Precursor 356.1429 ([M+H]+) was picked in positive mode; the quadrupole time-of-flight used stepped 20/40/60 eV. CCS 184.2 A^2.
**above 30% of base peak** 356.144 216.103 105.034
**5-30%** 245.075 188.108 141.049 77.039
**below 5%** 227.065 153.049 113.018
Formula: C19H21N3O2S
Rdbe: 11
Groups: amide, benzene ring, piperidine, thiazole
Smiles: O=C(Nc1nc(C2CC2)cs1)C1CCCN(C(=O)c2ccccc2)C1
